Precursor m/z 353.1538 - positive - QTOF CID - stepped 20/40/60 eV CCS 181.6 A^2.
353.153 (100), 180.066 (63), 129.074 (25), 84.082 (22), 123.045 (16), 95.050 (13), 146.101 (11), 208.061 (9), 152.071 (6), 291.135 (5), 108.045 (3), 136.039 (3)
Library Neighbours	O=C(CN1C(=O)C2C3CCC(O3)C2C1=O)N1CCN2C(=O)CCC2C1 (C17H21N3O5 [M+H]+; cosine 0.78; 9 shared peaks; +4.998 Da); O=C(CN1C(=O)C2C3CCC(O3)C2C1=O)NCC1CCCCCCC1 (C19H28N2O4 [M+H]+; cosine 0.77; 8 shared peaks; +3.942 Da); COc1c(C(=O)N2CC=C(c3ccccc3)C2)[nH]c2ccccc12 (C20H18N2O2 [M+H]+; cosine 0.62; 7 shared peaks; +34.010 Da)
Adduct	[M+H]+
Formula	C17H24N2O4S
Fragments	208.061 C10H10NO4+, 180.066 C9H10NO3+, 152.071 C8H10NO2+, 146.101 C7H16NS+, 129.074 C7H13S+, 123.045 C7H7O2+, 95.050 C6H7O+, 84.082 C5H10N+
Rdbe	7
Smiles	CCSC1CCCC1NC(=O)CN1C(=O)C2C3CCC(O3)C2C1=O
Name	2-{3,5-dioxo-10-oxa-4-azatricyclo[5.2.1.0,2,6]decan-4-yl}-N-[2-(ethylsulfanyl)cyclopentyl]acetamide
